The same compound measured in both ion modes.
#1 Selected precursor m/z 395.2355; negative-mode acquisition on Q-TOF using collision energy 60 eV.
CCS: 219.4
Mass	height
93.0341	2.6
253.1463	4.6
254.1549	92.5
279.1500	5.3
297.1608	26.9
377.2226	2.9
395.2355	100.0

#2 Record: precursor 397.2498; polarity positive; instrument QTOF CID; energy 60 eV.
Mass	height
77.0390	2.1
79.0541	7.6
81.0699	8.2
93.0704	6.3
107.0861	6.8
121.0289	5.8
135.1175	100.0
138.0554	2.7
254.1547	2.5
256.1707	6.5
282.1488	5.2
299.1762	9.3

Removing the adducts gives 396.2428 from 395.2355 as [M-H]-; 396.2425 from 397.2498 as [M+H]+.
Empirical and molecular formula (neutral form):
C24H32N2O3
For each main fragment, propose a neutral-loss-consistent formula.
from the [M+H]+ precursor, 299.1762 C18H23N2O2+; 135.1175 C10H15+; 107.0861 C8H11+; 81.0699 C6H9+; 79.0541 C6H7+
Give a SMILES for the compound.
OC1CCC(NC(=O)c2ccc(NC(=O)C34CC5CC(CC(C5)C3)C4)cc2)CC1
